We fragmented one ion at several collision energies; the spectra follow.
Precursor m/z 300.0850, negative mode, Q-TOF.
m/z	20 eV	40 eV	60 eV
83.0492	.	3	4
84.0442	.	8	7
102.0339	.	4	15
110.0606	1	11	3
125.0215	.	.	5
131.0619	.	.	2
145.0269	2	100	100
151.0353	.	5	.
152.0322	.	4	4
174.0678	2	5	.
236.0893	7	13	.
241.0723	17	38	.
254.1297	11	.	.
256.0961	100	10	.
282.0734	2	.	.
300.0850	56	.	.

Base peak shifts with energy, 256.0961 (C13H13F3NO-) first, then 145.0269 (C7H4F3-) at the top of the ramp.
{"adduct": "[M-H]-", "fragments": "256.0961 C13H13F3NO-, 241.0723 C12H10F3NO-, 236.0893 C13H12F2NO-, 145.0269 C7H4F3-, 110.0606 C6H8NO-", "formula": "C14H14F3NO3", "name": "2-({1-[4-(trifluoromethyl)phenyl]ethyl}carbamoyl)cyclopropane-1-carboxylic acid", "smiles": "CC(NC(=O)C1CC1C(=O)O)c1ccc(C(F)(F)F)cc1"}
